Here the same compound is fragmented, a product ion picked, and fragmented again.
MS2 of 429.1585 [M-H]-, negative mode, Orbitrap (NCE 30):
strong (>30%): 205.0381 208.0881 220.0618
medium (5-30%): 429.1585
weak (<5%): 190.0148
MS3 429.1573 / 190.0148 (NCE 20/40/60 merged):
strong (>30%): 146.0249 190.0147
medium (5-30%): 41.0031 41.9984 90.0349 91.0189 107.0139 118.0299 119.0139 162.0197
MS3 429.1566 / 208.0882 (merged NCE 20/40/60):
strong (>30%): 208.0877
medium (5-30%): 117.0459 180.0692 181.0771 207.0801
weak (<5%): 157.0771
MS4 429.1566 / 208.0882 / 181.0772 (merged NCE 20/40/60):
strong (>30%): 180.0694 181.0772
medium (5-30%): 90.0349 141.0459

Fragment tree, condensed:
C24H21N4O4-, minus C11H11NO4 gives C13H10N3-, minus CHN gives C12H9N2-
Identify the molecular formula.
C24H22N4O4
Any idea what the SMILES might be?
c1nc2ccccc2n1-c1ccc(NC(=O)CNC(=O)c2ccc(OC)c(OC)c2)cc1
